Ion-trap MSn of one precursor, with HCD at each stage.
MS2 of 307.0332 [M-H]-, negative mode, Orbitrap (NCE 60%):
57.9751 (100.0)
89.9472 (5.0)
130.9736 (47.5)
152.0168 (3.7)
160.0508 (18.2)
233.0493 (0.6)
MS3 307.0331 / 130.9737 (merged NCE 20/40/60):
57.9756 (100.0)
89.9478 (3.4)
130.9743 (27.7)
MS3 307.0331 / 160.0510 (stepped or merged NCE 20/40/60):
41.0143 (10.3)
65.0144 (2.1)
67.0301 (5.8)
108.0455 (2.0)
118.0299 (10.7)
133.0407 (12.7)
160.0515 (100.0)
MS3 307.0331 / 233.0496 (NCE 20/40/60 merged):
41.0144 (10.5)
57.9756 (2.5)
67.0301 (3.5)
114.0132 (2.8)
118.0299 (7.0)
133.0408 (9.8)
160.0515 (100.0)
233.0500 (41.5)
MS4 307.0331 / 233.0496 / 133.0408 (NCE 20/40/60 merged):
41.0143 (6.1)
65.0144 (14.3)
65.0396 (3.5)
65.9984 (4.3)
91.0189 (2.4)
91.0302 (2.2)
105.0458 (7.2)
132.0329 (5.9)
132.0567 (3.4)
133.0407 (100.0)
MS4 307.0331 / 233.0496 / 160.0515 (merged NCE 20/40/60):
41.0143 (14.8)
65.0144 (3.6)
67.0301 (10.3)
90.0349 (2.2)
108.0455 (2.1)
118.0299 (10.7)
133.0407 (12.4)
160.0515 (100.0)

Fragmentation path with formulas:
C12H11N4O2S2-, minus C9H8N2O2 gives C3H3N2S2-
MolecularFormula:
C12H12N4O2S2
Structure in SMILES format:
Cc1nnc(SCC(=O)Nc2oc(C)c(C)c2C#N)s1
